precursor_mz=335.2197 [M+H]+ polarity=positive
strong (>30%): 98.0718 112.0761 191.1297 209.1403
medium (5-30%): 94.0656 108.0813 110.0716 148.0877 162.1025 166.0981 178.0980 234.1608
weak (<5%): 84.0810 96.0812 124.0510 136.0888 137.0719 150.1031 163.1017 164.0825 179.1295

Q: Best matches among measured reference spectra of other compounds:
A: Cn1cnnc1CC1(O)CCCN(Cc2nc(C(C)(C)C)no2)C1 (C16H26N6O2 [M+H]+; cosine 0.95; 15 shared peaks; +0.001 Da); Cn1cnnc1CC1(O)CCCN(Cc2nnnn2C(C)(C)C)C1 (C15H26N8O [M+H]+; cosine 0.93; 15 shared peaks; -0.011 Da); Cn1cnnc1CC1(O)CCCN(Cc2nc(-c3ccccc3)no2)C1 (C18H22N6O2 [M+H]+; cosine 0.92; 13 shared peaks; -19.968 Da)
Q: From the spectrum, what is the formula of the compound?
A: C16H26N6O2
Q: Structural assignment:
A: c1(CN2CCCC(O)(Cc3nncn3C)C2)nc(CC(C)C)no1
Q: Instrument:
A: Bruker timsTOF Pro 2
Q: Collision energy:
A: 40 eV
Q: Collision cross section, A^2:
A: 178.2
